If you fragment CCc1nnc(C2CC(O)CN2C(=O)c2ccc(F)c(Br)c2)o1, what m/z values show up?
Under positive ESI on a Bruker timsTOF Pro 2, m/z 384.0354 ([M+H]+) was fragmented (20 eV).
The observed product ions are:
TALL (above 30% of base peak): 200.9349 [C7H3BrFO+] 285.9875 [C11H10BrFNO2+] 384.0358 [C15H16BrFN3O3+]. MEDIUM (5-30%): 298.9842. SHORT (below 5%): 99.0565 [C4H7N2O+].
CCS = 179.7
